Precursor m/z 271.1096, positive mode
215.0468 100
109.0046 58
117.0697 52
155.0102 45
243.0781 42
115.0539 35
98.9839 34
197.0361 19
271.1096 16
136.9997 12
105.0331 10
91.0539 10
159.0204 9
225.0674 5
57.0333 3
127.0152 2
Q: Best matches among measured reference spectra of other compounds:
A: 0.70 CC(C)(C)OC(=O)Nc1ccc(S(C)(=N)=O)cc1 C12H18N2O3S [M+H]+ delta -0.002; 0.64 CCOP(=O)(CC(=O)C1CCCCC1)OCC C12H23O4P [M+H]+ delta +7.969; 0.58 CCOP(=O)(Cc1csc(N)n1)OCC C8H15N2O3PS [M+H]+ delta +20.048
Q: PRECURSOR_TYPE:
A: [M+H]+
Q: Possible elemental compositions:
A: C13H19O4P (+0.8 ppm), C15H14F4 (-3.1 ppm), C8H20ClN4O2P (+4.0 ppm), C11H20ClFO4 (-4.0 ppm); 15 CHNOPSFCl formulas within 5 ppm
Q: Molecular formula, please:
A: C13H19O4P
Q: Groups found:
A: ketone, benzene ring
Q: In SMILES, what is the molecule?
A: CCOP(=O)(OCC)C(C)C(=O)c1ccccc1
Q: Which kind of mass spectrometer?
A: Orbitrap ID-X
Q: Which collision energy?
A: NCE 20/30/60 merged
